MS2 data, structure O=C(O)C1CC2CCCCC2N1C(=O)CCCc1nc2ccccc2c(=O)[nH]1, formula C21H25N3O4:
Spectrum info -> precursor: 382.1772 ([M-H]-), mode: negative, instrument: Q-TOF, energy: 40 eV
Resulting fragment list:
abundant [over 30%]: 159.0562 [C9H7N2O-] 168.1029 [C9H14NO2-] 213.0669 [C12H9N2O2-] | less abundant [5 to 30%]: 171.0562 [C10H7N2O-] 185.0717 [C11H9N2O-] | low abundance [up to 5%]: 338.1879 [C20H24N3O2-]
CCS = 193.0
